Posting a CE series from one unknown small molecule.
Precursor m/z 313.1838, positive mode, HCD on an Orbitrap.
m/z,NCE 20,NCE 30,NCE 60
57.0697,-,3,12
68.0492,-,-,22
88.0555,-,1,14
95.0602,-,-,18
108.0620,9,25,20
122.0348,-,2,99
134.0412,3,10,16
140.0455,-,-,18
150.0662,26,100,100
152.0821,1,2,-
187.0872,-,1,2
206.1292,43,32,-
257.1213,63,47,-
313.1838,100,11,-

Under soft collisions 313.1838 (C15H23F2N4O+) leads; under hard collisions 150.0662 (C7H8N3O+) leads.
What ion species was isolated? [M+H]+. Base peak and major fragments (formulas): 257.1213 C11H15F2N4O+, 206.1292 C11H16N3O+, 150.0662 C7H8N3O+, 134.0412 C5H6F2NO+, 108.0620 C4H8F2N+, 88.0555 C4H7FN+, 68.0492 C4H6N+, 57.0697 C4H9+. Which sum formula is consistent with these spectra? C15H22F2N4O. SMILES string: CCC(C)n1ncc(NC(=O)N2CCC(F)(F)C2)c1C1CC1. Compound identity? N-[1-(butan-2-yl)-5-cyclopropyl-1H-pyrazol-4-yl]-3,3-difluoropyrrolidine-1-carboxamide.
